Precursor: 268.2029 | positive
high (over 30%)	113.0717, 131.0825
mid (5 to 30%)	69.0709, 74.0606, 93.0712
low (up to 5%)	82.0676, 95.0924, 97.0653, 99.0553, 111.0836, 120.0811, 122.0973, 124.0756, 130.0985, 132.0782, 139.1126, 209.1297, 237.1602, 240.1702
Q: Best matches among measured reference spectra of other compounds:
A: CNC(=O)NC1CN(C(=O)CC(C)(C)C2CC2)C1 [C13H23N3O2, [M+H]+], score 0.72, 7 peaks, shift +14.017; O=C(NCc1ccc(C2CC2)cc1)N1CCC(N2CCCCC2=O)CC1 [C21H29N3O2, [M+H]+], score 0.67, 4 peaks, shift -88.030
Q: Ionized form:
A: [M+H]+
Q: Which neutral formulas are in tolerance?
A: C11H26FN3O3 (-0.7 ppm), C7H25N9S (+1.0 ppm), C14H25N3O2 (+3.5 ppm), C9H26ClN7 (+6.7 ppm), C7H22FN9O (+9.3 ppm)
Q: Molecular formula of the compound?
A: C14H25N3O2
Q: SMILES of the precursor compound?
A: CNC(=O)NC1CN(C(=O)C2(CC(C)C)CCC2)C1
Q: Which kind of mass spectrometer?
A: Bruker timsTOF Pro 2
Q: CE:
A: 40 eV
Q: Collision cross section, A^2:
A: 166.3
